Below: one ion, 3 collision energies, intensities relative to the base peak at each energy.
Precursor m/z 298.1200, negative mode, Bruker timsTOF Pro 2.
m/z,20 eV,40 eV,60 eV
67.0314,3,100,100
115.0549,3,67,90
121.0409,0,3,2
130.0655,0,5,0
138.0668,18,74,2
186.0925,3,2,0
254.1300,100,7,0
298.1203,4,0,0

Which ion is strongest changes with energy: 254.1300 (C15H16N3O-) at the low end, 67.0314 (C3H3N2-) at the high end.
Q: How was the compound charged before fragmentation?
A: [M-H]-
Q: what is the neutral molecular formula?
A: C16H17N3O3
Q: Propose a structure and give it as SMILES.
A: O=C(CCn1cccn1)NC1CC(C(=O)O)c2ccccc21
